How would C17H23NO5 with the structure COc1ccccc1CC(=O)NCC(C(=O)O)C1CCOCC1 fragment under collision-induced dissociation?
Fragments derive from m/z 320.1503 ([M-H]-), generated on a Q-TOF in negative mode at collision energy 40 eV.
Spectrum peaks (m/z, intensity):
high, 30-100% at m/z 172.098.
mid, 5-30% at m/z 106.043, 143.072.
CCS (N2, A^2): 175.2
